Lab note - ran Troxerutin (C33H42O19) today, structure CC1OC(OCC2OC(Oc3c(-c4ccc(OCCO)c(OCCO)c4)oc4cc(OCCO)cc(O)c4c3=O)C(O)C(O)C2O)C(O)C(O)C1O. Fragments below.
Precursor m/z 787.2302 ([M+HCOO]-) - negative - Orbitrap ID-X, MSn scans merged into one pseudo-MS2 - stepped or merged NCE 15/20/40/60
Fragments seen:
ABUNDANT: 433.112, 343.044. LESS ABUNDANT: 270.016, 388.078, 242.021, 315.050. LOW ABUNDANCE: 298.011, 344.052, 299.018, 287.055, 254.021, 299.055.
